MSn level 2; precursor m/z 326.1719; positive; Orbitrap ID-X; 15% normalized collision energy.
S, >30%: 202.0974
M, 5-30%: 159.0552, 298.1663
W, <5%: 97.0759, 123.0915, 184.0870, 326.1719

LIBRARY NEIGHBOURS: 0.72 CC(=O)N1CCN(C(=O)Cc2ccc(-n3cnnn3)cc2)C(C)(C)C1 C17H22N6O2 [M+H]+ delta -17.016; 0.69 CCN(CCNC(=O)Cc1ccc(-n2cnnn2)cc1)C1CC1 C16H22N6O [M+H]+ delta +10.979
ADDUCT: [M+H]+
CANDIDATE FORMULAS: C8H20F5N7O (-1.0 ppm), C16H19N7O (-1.5 ppm), C11H19F4N7 (+2.5 ppm), C13H28FN3OS2 (-3.6 ppm); 15 CHNOPSFCl formulas within 5 ppm
FORMULA: C16H19N7O
FRAGMENTS: 123.0915 C7H11N2+
NAME: EiM08-40251
SMILES: Cc1cc(C)nn1CCNC(=O)c1ccc(C)c(-n2cnnn2)c1
